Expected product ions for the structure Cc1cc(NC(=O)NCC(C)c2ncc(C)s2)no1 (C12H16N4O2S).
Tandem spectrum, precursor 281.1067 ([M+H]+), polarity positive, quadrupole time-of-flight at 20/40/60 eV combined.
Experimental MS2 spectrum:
**large [above 30% of base peak]** 125.0351 [C5H5N2O2+] 128.0533 [C6H10NS+] 140.0533 [C7H10NS+] 157.0799 [C7H13N2S+] 183.0591 [C8H11N2OS+]
**medium [5-30%]** 69.9930 73.0113 99.0559 [C4H7N2O+] 112.0221 [C5H6NS+] 113.0296 [C5H7NS+] 127.0452 [C6H9NS+] 281.1074 [C12H17N4O2S+]
CCS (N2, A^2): 163.8
